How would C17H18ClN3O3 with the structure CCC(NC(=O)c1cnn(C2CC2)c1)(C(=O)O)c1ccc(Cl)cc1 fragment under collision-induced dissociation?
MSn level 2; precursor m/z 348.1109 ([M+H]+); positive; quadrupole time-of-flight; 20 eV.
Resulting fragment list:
INTENSE | 135.0560
MODERATE | 152.0828, 168.0583
FAINT | 141.0108, 197.0376
CCS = 183.2
